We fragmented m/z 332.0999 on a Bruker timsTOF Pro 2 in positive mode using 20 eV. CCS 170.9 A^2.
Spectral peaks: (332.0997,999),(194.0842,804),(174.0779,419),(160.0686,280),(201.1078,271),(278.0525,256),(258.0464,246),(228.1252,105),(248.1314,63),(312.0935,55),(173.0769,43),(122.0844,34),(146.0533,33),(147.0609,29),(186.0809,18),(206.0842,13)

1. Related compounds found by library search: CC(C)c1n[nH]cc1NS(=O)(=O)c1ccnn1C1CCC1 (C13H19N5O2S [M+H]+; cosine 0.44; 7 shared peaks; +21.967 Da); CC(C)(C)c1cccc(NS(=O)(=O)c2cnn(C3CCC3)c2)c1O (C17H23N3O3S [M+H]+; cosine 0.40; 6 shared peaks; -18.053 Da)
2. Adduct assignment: [M+H]+
3. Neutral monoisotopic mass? 331.0915
4. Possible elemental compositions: C13H18ClN3O5 (-2.6 ppm), C12H15F2N5O2S (+3.5 ppm), C11H19F2NO6S (+7.6 ppm), C10H15FN7O3P (-9.6 ppm); 66 CHNOPSFCl formulas within 10 ppm
5. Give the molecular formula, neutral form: C12H15F2N5O2S
6. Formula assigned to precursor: C12H16F2N5O2S+
7. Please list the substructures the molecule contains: sulfonamide; pyrazole
8. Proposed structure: Cn1cc(NS(=O)(=O)c2cnn(C3CCC3)c2)c(C(F)F)n1
9. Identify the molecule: 1-cyclobutyl-N-[3-(difluoromethyl)-1-methyl-1H-pyrazol-4-yl]-1H-pyrazole-4-sulfonamide
